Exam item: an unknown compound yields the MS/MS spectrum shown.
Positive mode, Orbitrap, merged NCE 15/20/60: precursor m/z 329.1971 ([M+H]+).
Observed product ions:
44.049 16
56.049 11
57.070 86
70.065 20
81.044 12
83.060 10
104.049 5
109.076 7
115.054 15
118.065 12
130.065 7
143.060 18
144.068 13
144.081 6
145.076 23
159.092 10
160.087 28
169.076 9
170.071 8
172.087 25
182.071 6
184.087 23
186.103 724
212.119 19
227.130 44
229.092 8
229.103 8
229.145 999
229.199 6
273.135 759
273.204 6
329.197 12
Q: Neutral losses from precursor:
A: C4H8 (butene) to 273.135, C5H8O2 (a Boc group, as isobutene + CO2) to 229.145
Q: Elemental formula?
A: C18H24N4O2
Q: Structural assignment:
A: CC(C)(C)OC(=O)N1CCN(c2cc(-c3ccccc3)[nH]n2)CC1
